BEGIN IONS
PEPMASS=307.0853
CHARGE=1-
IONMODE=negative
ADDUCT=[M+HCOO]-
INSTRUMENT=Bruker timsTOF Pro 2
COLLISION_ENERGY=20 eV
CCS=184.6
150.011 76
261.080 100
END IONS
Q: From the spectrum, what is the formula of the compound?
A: C14H15ClN2O
Q: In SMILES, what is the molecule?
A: O=C(NCCn1ccc2cc(Cl)ccc21)C1CC1
